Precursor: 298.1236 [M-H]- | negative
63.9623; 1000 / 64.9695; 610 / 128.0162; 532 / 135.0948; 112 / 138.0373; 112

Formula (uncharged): C13H21N3O3S. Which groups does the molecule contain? sulfonamide. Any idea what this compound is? 3-amino-N-(dicyclobutylmethyl)-5-methyl-1,2-oxazole-4-sulfonamide. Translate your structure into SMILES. Cc1onc(N)c1S(=O)(=O)NC(C1CCC1)C1CCC1. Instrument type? Bruker timsTOF Pro 2. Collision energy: 60 eV. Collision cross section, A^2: 165.3.
